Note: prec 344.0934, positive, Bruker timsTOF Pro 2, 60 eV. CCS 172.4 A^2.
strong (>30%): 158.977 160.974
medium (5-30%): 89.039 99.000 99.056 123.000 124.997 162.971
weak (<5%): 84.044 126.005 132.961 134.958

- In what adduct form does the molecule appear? [M+H]+
- Provide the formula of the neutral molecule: C15H19Cl2N3O2
- Groups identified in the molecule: amide, urea, benzene ring, aryl chloride
- Resolved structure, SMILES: CC(C)N(Cc1ccc(Cl)c(Cl)c1)C(=O)C1(NC(N)=O)CC1
